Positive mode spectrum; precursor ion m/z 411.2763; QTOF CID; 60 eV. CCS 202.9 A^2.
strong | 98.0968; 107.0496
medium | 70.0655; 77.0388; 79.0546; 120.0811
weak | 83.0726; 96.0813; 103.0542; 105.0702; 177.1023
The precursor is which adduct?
[M+H]+
Which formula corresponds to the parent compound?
C24H34N4O2
Functional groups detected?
phenol, tertiary amine, urea, benzene ring, piperidine
Annotated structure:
CN1CCC(N(C)CC(NC(=O)N(C)Cc2cccc(O)c2)c2ccccc2)CC1
So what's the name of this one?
3-[(3-hydroxyphenyl)methyl]-3-methyl-1-{2-[methyl(1-methylpiperidin-4-yl)amino]-1-phenylethyl}urea
